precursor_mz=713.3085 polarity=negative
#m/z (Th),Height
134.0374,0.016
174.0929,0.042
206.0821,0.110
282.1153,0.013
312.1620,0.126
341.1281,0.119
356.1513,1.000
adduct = [2M-H]-
neutral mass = 357.1576
formula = C20H23NO5
fragments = 356.1513 C20H22NO5-, 312.1620 C19H22NO3-, 206.0821 C11H12NO3-, 174.0929 C11H12NO-
smiles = COc1ccc(OC)c(C(C)NC(=O)CCc2ccc(C(=O)O)cc2)c1
instrument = Bruker timsTOF Pro 2
collision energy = 20/40/60 eV combined
ccs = 264.1
